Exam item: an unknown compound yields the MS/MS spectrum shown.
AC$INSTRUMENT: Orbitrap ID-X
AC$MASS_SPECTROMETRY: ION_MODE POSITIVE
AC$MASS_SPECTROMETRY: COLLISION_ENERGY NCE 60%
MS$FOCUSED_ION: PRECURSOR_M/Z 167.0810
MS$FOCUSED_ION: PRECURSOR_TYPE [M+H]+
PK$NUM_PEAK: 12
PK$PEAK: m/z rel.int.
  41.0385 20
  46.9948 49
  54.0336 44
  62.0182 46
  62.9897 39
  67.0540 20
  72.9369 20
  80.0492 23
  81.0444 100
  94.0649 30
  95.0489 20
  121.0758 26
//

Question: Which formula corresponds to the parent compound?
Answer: C8H10N2O2
Question: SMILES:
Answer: O=C(O)Cn1ccc(C2CC2)n1
